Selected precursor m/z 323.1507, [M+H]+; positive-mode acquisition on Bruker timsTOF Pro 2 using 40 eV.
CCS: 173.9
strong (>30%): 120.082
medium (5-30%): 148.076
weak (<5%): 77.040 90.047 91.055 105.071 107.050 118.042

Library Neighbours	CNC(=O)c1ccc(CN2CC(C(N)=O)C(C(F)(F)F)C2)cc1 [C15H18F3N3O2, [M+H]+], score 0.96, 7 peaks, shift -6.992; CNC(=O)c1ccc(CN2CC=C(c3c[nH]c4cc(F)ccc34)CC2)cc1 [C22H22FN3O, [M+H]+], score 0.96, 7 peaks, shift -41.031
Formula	C18H18N4O2
Groups	amide, benzene ring
Smiles	CNC(=O)c1ccc(CN(C)c2nc(-c3ccccc3)no2)cc1
